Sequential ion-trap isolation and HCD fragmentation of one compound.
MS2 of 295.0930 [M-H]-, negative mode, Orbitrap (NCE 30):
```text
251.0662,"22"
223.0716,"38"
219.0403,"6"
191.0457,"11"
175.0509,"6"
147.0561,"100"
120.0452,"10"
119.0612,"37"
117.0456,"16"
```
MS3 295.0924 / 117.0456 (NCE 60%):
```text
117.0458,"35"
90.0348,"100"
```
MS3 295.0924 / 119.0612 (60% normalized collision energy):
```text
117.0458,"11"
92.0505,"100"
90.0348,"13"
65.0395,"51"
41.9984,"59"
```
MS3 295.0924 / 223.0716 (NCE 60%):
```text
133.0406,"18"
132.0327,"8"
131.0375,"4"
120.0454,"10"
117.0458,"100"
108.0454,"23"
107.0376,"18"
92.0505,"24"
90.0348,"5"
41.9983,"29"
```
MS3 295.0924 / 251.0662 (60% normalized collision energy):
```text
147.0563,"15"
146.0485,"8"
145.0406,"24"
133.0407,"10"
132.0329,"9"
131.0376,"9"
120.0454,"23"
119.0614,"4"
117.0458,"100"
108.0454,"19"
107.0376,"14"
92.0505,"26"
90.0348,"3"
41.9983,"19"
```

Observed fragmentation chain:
C13H15N2O6-, minus C6H10O6 gives C7H5N2-
C13H15N2O6-, minus C6H8O6 gives C7H7N2-
C13H15N2O6-, minus C3H4O2 gives C10H11N2O4-
C13H15N2O6-, minus C2H4O gives C11H11N2O5-
Suggest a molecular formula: C13H16N2O6. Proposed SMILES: COC(=O)C(NC(=O)c1cccc(NC=O)c1O)C(C)O. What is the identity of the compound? N--Formylantimycic acid methyl ester.
